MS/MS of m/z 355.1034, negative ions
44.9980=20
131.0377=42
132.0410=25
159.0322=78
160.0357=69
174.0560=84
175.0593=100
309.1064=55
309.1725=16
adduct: [M+Cl]-
candidate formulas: C17H18F2N2O2 (+1.1 ppm), C12H16N8O3 (-1.7 ppm), C7H19F3N8OS (-4.6 ppm); 23 CHNOPSFCl formulas within 5 ppm
formula: C17H18F2N2O2
smiles: c1cc(CNC(=O)NCC(OC)c2cccc(F)c2)ccc1F
instrument: Orbitrap ID-X, MSn scans merged into one pseudo-MS2
collision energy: merged NCE 15/20/40/60
